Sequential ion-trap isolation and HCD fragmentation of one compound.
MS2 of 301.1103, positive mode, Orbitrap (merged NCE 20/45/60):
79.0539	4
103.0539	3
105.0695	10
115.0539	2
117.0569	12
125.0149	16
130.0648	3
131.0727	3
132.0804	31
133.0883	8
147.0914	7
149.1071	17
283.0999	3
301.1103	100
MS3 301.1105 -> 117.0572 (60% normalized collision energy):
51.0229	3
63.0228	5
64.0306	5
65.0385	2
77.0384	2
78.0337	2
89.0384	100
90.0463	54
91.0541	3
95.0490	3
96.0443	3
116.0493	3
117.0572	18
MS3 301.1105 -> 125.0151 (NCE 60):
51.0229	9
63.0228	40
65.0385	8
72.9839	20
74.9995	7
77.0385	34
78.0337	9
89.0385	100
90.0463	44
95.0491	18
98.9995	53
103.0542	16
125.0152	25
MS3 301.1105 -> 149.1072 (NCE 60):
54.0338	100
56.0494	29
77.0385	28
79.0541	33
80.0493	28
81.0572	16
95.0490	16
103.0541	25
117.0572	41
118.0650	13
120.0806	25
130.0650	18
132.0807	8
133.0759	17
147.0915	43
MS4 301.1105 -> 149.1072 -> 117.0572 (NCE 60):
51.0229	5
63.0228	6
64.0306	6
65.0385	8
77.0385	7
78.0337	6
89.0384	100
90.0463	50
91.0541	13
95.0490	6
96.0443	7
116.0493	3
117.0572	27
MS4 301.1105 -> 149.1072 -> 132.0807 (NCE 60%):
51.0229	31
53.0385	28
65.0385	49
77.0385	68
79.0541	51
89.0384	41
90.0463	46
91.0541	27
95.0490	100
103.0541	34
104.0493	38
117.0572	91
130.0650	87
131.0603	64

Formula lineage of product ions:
C17H18ClN2O+ -(C9H11ClNO)-> C8H7N+
C17H18ClN2O+ -(C10H12N2O)-> C7H6Cl+
C17H18ClN2O+ -(C8H5ClO)-> C9H13N2+ -(CH6N)-> C8H7N+
C17H18ClN2O+ -(C8H5ClO)-> C9H13N2+ -(H3N)-> C9H10N+
Precursor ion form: [M+H]+. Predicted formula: C17H17ClN2O. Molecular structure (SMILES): O=C(Cc1ccc(Cl)cc1)NCc1cncc(C2CC2)c1.
